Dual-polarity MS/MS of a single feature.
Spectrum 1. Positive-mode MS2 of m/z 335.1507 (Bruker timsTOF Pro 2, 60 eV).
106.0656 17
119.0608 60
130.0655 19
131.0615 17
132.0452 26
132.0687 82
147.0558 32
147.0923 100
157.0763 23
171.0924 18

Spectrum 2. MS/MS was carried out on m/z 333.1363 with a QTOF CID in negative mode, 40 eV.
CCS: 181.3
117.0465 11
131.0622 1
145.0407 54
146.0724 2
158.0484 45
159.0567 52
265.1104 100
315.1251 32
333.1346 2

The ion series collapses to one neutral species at 334.1434 from 335.1507 as [M+H]+; 334.1436 from 333.1363 as [M-H]-.
{"formula": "C19H18N4O2", "fragments": "from the [M+H]+ precursor, 147.0923 C9H11N2+, 147.0558 C8H7N2O+, 132.0687 C8H8N2+, 132.0452 C8H6NO+, 119.0608 C7H7N2+", "smiles": "CC1CC(=O)Nc2ccccc2N1Cc1nc2ccccc2c(=O)[nH]1"}
